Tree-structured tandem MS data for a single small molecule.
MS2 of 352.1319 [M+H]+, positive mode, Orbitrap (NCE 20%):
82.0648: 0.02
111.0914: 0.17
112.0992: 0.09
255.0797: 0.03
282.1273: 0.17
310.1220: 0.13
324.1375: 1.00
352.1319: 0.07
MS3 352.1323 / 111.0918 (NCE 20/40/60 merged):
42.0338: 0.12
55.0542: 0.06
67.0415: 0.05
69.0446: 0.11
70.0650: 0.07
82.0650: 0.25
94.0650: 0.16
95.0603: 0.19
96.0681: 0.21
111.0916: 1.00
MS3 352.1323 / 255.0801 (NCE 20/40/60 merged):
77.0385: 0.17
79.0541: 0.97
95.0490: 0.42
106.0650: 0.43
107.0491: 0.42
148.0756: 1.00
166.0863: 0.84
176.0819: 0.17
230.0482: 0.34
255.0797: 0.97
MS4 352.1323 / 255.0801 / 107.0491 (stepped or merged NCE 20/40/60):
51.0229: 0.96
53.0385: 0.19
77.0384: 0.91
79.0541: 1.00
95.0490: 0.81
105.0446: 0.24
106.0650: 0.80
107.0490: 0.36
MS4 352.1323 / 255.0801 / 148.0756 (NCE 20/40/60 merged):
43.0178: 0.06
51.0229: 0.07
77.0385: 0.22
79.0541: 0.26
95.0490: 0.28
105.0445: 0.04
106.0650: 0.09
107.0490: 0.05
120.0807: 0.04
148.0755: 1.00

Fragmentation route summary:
C16H22N3O4S+, minus C10H11NO4S gives C6H11N2+
C16H22N3O4S+, minus C5H7NO gives C11H15N2O3S+, minus C4H8N2O2S gives C7H7O+
C16H22N3O4S+, minus C5H7NO gives C11H15N2O3S+, minus C2H5NO2S gives C9H10NO+
{"formula": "C16H21N3O4S", "smiles": "CC(=O)Nc1cc(S(=O)(=O)N2CCN(C3CC3)C(=O)C2)ccc1C"}
